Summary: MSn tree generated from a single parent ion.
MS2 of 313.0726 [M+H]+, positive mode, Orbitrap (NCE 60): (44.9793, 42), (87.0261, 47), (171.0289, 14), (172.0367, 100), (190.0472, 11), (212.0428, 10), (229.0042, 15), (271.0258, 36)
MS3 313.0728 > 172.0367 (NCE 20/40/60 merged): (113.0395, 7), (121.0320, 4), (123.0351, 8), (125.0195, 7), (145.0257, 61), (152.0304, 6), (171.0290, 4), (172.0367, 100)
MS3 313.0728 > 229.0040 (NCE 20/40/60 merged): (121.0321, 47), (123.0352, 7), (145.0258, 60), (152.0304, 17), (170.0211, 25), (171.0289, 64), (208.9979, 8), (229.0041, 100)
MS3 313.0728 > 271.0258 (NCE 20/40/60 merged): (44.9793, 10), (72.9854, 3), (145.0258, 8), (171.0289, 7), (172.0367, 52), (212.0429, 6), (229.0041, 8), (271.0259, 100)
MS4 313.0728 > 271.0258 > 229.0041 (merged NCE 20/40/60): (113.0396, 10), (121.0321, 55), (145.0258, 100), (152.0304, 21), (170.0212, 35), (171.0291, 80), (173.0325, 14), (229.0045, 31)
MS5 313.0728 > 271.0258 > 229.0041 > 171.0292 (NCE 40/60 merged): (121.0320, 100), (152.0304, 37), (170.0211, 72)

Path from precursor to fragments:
C13H12F3N4S+ -(C3H6)-> C10H6F3N4S+ -(CH2N2)-> C9H4F3N2S+
Q: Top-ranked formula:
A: C13H11F3N4S
Q: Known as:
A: 6-propyl-3-[3-(trifluoromethyl)phenyl][1,2,4]triazolo[3,4-b][1,3,4]thiadiazole
Q: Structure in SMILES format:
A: CCCc1nn2c(-c3cccc(C(F)(F)F)c3)nnc2s1
